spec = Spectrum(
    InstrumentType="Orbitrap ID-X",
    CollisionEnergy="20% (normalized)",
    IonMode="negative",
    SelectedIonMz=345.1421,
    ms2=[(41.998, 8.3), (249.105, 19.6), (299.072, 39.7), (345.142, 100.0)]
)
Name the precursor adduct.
[M-H]-
Candidate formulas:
C19H20F2N2O2 (+0.3 ppm), C16H24ClF5 (+2.0 ppm), C11H24F2N4O4S (+2.1 ppm), C16H21F3N2O3 (-3.0 ppm); 32 CHNOPSFCl formulas within 5 ppm
Molecular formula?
C19H20F2N2O2
Which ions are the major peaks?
249.105 C13H14FN2O2-, 41.998 CNO-
Suggested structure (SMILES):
CC(C)(CNC(=O)c1ccccc1F)CNC(=O)c1ccccc1F
